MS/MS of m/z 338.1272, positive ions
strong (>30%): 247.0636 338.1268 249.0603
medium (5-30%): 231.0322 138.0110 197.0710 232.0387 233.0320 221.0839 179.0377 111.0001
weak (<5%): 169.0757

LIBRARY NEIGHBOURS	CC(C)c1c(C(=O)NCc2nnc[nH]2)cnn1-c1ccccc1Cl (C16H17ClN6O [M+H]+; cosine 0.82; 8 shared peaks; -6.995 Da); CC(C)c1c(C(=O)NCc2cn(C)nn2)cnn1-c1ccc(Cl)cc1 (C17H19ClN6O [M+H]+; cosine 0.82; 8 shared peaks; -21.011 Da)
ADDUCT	[M+H]+
FORMULA	C16H20ClN3O3
SMILES	CC(C)c1c(C(=O)NC(CO)CO)cnn1-c1ccccc1Cl
NAME	1-(2-chlorophenyl)-N-(1,3-dihydroxypropan-2-yl)-5-(propan-2-yl)-1H-pyrazole-4-carboxamide
INSTRUMENT	Bruker timsTOF Pro 2
COLLISION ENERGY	20/40/60 eV combined
CCS	180.5
